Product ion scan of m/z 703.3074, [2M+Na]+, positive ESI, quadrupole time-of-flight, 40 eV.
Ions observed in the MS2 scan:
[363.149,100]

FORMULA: C17H22F2N2O3
